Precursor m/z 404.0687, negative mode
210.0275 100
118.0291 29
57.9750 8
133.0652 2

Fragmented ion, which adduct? [M-H]-. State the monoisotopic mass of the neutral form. 405.0759. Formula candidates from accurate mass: C19H14F3N3O2S (+0.2 ppm), C13H22ClFNO8P (+1.0 ppm), C14H9F6N7O (-3.2 ppm); 104 CHNOPSFCl formulas within 5 ppm. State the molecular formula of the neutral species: C19H14F3N3O2S. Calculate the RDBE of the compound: 13. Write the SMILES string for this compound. O=C1N(c2ccc(C#N)c(C(F)(F)F)c2)C(=S)N(c2ccc(O)cc2)C1(C)C. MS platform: Orbitrap ID-X. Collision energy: NCE 60.
